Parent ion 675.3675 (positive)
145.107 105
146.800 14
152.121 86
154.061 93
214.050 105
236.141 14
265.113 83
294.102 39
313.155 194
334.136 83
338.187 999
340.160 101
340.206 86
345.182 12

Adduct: [2M+H]+
Formula: C20H23N3O2
Fragments: 338.187 C20H24N3O2+, 154.061 C6H8N3O2+
Smiles: COc1cc(C(=O)N2CCCC3(CCCc4ccccc43)C2)ncn1
Instrument: Bruker timsTOF Pro 2
Collision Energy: 20/40/60 eV combined
Ccs: 252.6
